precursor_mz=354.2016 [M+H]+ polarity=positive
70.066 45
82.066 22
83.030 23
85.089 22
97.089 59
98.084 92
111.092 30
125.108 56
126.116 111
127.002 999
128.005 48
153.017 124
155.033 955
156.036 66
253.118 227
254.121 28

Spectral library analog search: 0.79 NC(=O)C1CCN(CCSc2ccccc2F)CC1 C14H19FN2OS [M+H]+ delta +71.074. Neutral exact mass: 353.1937. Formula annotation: C18H28FN3OS. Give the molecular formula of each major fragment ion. 253.118 C13H18FN2S+; 155.033 C8H8FS+; 153.017 C8H6FS+; 127.002 C6H4FS+; 126.116 C7H14N2+; 125.108 C7H13N2+; 98.084 C5H10N2+; 97.089 C6H11N+. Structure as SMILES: CC(C)(C)NC(=O)CN1CCN(CCSc2ccc(F)cc2)CC1. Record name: N-tert-butyl-2-(4-{2-[(4-fluorophenyl)sulfanyl]ethyl}piperazin-1-yl)acetamide. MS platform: Bruker timsTOF Pro 2. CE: 40 eV. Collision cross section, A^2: 187.2.
